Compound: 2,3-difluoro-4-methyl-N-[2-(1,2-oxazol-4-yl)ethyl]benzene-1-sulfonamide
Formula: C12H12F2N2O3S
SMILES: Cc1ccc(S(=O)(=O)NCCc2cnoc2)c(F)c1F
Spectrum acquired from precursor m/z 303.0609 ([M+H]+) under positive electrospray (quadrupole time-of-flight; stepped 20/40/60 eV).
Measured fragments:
303.0613 36 C12H13F2N2O3S+
190.9978 56 C7H5F2O2S+
155.0421 12
143.0306 27
127.0357 100 C7H5F2+
112.0632 64 C5H8N2O+
111.0556 38 C5H7N2O+
107.0294 21 C7H4F+
101.0198 34
96.0445 28 C5H6NO+
95.0604 29 C5H7N2+
83.0604 29 C4H7N2+
